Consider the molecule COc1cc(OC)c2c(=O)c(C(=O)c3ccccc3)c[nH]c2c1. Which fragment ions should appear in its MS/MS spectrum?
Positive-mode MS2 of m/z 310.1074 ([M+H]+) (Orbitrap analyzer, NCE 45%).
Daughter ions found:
232.061 100
310.108 16
267.089 9
294.077 8
238.087 3
266.082 3
189.042 2
207.053 2
